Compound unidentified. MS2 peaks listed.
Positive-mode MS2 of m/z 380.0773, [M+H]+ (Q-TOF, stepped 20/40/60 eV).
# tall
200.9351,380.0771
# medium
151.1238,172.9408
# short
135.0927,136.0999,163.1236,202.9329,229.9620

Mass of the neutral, [M+H]+ basis: 380.0773 - 1.0073 = 379.0700 Da
Elemental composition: C17H19BrFN3O, +1.2 ppm, RDBE 9.
Main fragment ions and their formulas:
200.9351 C7H3BrFO+, loss of C10H17N3
172.9408 C6H3BrF+, loss of C11H17N3O
136.0999 C8H12N2+, loss of C9H8BrFNO
Possible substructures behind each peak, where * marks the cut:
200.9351 *C(=O)c1c(F)cccc1Br
172.9408 *c1c(F)cccc1Br
Assigned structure CC(C)c1nc2c(n1C)CCN(C(=O)c1c(F)cccc1Br)C2; molecular formula C17H19BrFN3O.
